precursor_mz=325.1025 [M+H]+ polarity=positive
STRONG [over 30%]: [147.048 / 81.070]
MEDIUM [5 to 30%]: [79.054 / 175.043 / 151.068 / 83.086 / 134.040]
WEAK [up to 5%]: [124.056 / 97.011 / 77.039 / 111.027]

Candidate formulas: C14H16N2O7 (-1.6 ppm), C15H17FN2O3S (+2.6 ppm), C11H21Cl2F3N2O (-9.5 ppm); 77 CHNOPSFCl formulas within 10 ppm. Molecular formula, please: C15H17FN2O3S. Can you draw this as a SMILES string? C1C(Cc2nc(-c3cc(F)ccc3C)no2)CCCS1(=O)=O. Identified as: 3-{[3-(5-fluoro-2-methylphenyl)-1,2,4-oxadiazol-5-yl]methyl}-1lambda6-thiane-1,1-dione. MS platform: Bruker timsTOF Pro 2. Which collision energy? 40 eV. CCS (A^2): 169.8.
